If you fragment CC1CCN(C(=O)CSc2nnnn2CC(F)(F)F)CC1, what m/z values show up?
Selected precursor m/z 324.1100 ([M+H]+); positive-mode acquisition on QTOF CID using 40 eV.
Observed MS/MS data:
69.0704	0.14;
83.0859	0.11;
84.0808	0.02;
88.0219	0.13;
98.0968	0.24;
101.0423	0.03;
126.0917	0.29;
130.0690	1.00;
132.0652	0.07;
140.1075	0.03;
144.0842	0.07;
172.0795	0.25
CCS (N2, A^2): 167.4
